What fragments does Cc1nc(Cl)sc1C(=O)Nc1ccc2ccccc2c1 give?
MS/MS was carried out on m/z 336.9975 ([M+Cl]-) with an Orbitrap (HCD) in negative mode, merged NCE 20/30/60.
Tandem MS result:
70.9955 15
131.9672 98
301.0199 100
